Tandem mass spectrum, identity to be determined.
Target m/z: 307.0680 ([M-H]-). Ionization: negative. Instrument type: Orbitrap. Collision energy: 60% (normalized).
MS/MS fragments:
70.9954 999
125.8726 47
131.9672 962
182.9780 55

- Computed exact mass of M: 308.0750
- What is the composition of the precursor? C15H16ClN2OS-
- Neutral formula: C15H17ClN2OS
- What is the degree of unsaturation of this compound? 8
- Predicted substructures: amide; benzene ring; thiazole; aryl chloride
- Putative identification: N-(4-tert-butylphenyl)-2-chloro-4-methyl-1,3-thiazole-5-carboxamide
- Output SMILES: Cc1nc(Cl)sc1C(=O)Nc1ccc(C(C)(C)C)cc1
